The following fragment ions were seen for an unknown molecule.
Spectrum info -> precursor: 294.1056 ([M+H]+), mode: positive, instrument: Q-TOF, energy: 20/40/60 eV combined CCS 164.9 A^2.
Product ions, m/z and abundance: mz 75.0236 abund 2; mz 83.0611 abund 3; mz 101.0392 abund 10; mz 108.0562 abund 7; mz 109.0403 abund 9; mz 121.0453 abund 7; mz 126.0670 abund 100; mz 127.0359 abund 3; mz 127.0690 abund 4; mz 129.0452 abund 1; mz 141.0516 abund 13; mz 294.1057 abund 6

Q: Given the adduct [M+H]+, what is the neutral mass? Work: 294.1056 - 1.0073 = 293.0983 Da.
Accurate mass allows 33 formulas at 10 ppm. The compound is C14H13F2N3O2 (+2.5 ppm, 9 rings plus double bonds).
Fragment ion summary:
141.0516 C8H7F2+, loss of C6H7N3O2
127.0359 C7H5F2+, loss of C7H9N3O2
121.0453 C8H6F+, loss of C6H8FN3O2
108.0562 C5H6N3+, loss of C9H8F2O2
Annotated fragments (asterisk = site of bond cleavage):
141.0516 *CCc1cc(F)ccc1F
127.0359 *Cc1cc(F)ccc1F
All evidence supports C14H13F2N3O2 with the connectivity Cc1cc(NC(=O)CCc2cc(F)ccc2F)nc(=O)[nH]1.
